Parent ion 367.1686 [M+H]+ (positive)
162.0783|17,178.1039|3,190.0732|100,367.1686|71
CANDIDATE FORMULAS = C19H19FN6O (+2.4 ppm), C19H27FN2S2 (+3.7 ppm), C15H25ClF2N4O2 (-5.7 ppm), C14H26N2O9 (-6.8 ppm), C18H26F4OS (-7.4 ppm); 76 CHNOPSFCl formulas within 10 ppm
FORMULA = C19H19FN6O
SMILES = CN(CC(=O)N1CC=C(c2ccccc2F)CC1)c1ncnc2nc[nH]c12
INSTRUMENT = Bruker timsTOF Pro 2
COLLISION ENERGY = 20 eV
CCS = 189.6
